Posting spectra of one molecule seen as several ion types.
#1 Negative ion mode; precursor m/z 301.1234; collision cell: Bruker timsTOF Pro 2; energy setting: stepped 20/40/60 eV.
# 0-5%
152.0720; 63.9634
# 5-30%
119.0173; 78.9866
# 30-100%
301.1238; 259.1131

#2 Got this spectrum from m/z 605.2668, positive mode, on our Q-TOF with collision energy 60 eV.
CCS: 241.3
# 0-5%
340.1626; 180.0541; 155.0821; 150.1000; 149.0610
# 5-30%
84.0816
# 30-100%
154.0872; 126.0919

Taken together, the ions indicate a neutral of 302.1307 from 301.1234 as [M-H]-; 302.1298 from 605.2668 as [2M+H]+.
Question: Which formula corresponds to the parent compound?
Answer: C13H22N2O4S
Question: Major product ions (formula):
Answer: from the [2M+H]+ precursor, 154.0872 C8H12NO2+, 126.0919 C7H12NO+, 84.0816 C5H10N+
Question: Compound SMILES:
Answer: CC(=O)N1CCCCC1C(=O)NCC1(S(C)(=O)=O)CC1
